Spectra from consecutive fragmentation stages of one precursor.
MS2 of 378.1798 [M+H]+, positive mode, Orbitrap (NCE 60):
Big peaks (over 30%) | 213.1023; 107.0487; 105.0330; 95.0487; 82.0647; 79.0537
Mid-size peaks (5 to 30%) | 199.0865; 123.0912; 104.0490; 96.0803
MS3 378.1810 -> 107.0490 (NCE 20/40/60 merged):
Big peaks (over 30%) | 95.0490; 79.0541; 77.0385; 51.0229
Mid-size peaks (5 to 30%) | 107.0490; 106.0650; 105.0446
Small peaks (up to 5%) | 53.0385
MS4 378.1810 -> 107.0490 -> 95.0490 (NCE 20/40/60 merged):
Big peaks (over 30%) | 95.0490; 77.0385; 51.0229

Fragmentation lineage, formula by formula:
C22H24N3O3+ -(C15H17N3O2)-> C7H7O+ -(C)-> C6H7O+
- Anyone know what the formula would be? C22H23N3O3
- Which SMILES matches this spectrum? O=C(COc1ccccc1)N1CCC(Cc2nnc(-c3ccccc3)o2)CC1
- What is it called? 2-PHENOXY-1-{4-[(5-PHENYL-1,3,4-OXADIAZOL-2-YL)METHYL]PIPERIDIN-1-YL}ETHAN-1-ONE
